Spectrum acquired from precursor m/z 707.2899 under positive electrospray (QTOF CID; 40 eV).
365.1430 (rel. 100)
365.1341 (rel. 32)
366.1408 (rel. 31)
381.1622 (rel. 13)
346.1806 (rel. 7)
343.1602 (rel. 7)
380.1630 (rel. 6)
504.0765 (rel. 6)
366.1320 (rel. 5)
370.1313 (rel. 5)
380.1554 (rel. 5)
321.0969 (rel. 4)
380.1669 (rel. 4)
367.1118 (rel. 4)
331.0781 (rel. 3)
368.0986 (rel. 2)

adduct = [2M+Na]+
formula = C18H19FN4O2
rdbe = 11
